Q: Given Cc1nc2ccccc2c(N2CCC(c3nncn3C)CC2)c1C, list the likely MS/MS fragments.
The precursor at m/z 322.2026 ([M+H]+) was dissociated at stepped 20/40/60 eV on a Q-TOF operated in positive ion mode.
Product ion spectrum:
tall (> 30 %): 322.203 [C19H24N5+] | medium (5–30 %): 124.087 [C6H10N3+] 143.073 [C10H9N+] 150.103 [C8H12N3+] 158.096 [C11H12N+] 185.107 [C12H13N2+] 237.139 [C16H17N2+] | short (≤ 5 %): 84.055 [C3H6N3+] 110.071 [C5H8N3+] 122.071 [C6H8N3+] 134.071 [C7H8N3+] 135.078 [C7H9N3+] 157.088 [C11H11N+] 172.102 183.092 [C12H11N2+] 184.099 [C12H12N2+] 196.103 199.124 [C13H15N2+] 239.154 [C16H19N2+]
Ion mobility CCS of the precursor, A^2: 179.2
